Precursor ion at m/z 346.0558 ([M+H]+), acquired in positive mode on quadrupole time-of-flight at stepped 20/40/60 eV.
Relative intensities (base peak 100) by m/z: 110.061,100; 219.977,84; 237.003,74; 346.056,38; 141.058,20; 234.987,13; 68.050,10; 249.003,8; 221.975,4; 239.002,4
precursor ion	C16H17BrN3O+
formula	C16H16BrN3O
groups	secondary amine; benzene ring; pyridine; aryl bromide
smiles	Cc1noc(C)c1CNCc1cc(Br)cc2cccnc12
